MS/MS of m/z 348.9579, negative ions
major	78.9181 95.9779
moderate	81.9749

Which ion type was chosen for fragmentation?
[M-H]-
MolecularFormula:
C10H9BrF2N4OS
Enter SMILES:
Cc1cc(C(F)F)nn1CC(=O)Nc1ncc(Br)s1
Instrument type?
Orbitrap ID-X
CE:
NCE 60
